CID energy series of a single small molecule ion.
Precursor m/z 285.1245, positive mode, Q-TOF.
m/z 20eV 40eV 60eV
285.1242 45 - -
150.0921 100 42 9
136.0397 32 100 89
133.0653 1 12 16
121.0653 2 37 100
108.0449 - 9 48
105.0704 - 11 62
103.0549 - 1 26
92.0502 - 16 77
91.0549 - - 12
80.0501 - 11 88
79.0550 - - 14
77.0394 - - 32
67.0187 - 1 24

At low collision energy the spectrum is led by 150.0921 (C9H12NO+); at high energy, 121.0653 (C8H9O+) takes over.
Question: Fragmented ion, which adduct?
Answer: [M+H]+
Question: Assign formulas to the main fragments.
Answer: 150.0921 C9H12NO+; 136.0397 C7H6NO2+; 133.0653 C9H9O+; 121.0653 C8H9O+; 108.0449 C6H6NO+; 105.0704 C8H9+; 103.0549 C8H7+; 92.0502 C6H6N+
Question: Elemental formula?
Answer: C16H16N2O3
Question: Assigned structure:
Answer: Cc1cc(=O)c(C(=O)N2CCc3ccc(O)cc3C2)c[nH]1
